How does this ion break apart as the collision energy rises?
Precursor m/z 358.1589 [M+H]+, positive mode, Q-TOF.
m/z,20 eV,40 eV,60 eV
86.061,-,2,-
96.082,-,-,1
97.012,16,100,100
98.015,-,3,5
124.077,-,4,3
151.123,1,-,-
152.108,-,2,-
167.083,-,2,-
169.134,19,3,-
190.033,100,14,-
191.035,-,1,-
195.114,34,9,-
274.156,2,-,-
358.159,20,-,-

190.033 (C10H8NOS+) rules the low-energy spectrum, and 97.012 (C5H5S+) rules the high-energy one.
{"formula": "C19H23N3O2S", "smiles": "O=C(c1cccn1Cc1cccs1)N1CCC(N2CCCC2=O)CC1"}
